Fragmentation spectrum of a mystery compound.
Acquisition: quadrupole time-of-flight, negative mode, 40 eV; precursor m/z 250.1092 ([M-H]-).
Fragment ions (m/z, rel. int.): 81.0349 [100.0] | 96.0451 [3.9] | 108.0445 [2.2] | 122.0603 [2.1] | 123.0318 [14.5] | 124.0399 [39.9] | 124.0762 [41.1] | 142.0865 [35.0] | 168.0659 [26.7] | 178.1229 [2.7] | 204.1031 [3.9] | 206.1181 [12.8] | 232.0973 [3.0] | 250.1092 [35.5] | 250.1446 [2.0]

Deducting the [M-H]- adduct from the precursor gives 250.1092 + 1.0073 = 251.1165 Da.
Candidates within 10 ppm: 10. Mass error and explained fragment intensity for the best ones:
C10H18FNO5 -1.7 ppm, 69%
C13H17NO4 +2.9 ppm, 100%
C11H19F2NOS +3.7 ppm, 63%
C8H18ClN5O2 +6.3 ppm, 77%
C7H18N5O3P +7.0 ppm, 93%
Best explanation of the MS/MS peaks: C13H17NO4 (+2.9 ppm, RDBE 6).
Here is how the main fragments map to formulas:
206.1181 C12H16NO2-, loss of carbon dioxide (CO2)
204.1031 C12H14NO2-, loss of formic acid (or H2O + CO) (CH2O2)
168.0659 C8H10NO3-, loss of C5H6O
142.0865 C7H12NO2-, loss of C6H4O2
124.0762 C7H10NO-, loss of C6H6O3
124.0399 C6H6NO2-, loss of C7H10O2
123.0318 C6H5NO2-, loss of C7H11O2
96.0451 C5H6NO-, loss of C8H10O3
81.0349 C5H5O-, loss of C8H11NO3
Here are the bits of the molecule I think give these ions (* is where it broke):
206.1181 *C1CCC(NC(=O)c2ccoc2C)CC1
204.1031 *C1CCC(NC(=O)c2ccoc2C)CC1
168.0659 *C(=O)NC1CCC(C(=O)O)CC1
142.0865 *NC1CCC(C(=O)O)CC1
Note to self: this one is C(=O)(NC1CCC(C(=O)O)CC1)c1ccoc1C, C13H17NO4.
